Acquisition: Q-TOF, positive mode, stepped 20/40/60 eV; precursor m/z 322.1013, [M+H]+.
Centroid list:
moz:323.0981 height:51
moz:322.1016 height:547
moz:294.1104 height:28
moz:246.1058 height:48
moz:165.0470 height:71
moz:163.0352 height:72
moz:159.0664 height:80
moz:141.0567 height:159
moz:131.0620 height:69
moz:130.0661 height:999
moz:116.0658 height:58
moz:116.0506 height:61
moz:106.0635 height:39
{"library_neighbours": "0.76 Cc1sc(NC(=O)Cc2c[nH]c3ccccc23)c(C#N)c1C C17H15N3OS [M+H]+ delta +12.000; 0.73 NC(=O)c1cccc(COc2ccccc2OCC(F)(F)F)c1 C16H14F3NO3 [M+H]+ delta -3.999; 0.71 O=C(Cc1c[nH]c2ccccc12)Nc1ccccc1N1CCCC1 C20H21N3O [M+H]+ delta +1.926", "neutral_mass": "321.0936", "formula": "C18H15N3OS", "diagnostic_ions": "130.0661 = indolylmethyl (quinolinium)", "smiles": "c1(NC(=O)Cc2c[nH]c3ccccc23)sc2c(c1C#N)CCC2"}
